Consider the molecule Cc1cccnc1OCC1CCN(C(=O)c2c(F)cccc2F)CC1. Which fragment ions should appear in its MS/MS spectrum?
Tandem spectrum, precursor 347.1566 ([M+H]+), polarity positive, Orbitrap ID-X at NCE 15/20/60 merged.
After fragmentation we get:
strong (>30%): 141.0143 [C7H3F2O+] 238.1037 [C13H14F2NO+]
medium (5-30%): 110.0597 [C6H8NO+] 347.1557 [C19H21F2N2O2+]
